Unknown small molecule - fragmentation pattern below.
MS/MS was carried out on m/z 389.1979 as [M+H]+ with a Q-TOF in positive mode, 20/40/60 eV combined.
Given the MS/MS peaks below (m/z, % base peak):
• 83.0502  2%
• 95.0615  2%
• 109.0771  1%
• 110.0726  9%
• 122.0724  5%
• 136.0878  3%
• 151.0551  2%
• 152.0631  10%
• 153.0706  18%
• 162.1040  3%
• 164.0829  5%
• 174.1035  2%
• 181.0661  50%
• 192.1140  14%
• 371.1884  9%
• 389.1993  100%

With [M+H]+ as the ion type, we get M = 389.1979 - 1.0073 = 388.1906.
My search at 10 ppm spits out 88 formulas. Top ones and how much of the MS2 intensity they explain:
C15H26ClFN8O +1.1 ppm, 70%
C20H25FN4O3 -1.1 ppm, 78%
C14H26FN8O2P +1.5 ppm, 84%
C23H24N4O2 +1.8 ppm, 84%
Fragment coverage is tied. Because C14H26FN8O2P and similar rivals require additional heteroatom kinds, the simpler C23H24N4O2 is chosen (+1.8 ppm; RDBE 14).
Assigned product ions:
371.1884 C23H23N4O+, loss of water (H2O)
192.1140 C10H14N3O+, loss of C13H11NO
181.0661 C13H9O+, loss of C10H16N4O
164.0829 C8H10N3O+, loss of C15H15NO
153.0706 C12H9+, loss of C11H16N4O2
152.0631 C12H8+, loss of C11H17N4O2
136.0878 C7H10N3+, loss of C16H15NO2
122.0724 C6H8N3+, loss of C17H17NO2
110.0726 C5H8N3+, loss of C18H17NO2
Substructure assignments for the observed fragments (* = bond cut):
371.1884 *CCC(NC(=O)c1ccc(-c2ccccc2)cc1)C(C*)Nc1ccnc(C)n1
192.1140 *C1CCOCC1Nc1ccnc(C)n1
181.0661 *C(=O)c1ccc(-c2ccccc2)cc1
164.0829 *COCC(*)Nc1ccnc(C)n1
Best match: Cc1nccc(NC2COCCC2NC(=O)c2ccc(-c3ccccc3)cc2)n1 [C23H24N4O2]
